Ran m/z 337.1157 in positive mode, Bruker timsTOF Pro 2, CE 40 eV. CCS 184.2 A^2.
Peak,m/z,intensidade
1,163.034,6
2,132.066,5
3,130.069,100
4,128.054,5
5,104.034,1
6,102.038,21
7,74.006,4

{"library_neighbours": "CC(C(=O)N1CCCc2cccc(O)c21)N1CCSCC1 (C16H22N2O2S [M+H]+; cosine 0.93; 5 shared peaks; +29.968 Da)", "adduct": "[M+H]+", "formula": "C15H20N4OS2", "fragments": "163.034 C8H7N2S+, 130.069 C6H12NS+, 128.054 C6H10NS+, 102.038 C4H8NS+, 74.006 C2H4NS+", "groups": "amide; tertiary amine; nitrile; thioether; thiophene", "name": "2-amino-6-[2-(thiomorpholin-4-yl)propanoyl]-4H,5H,6H,7H-thieno[2,3-c]pyridine-3-carbonitrile", "smiles": "CC(C(=O)N1CCc2c(sc(N)c2C#N)C1)N1CCSCC1"}
